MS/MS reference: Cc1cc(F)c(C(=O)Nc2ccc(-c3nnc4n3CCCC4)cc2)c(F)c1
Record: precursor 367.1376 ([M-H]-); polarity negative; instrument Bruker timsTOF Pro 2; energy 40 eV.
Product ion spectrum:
mz 107.0303 abund 78, mz 127.0365 abund 100.
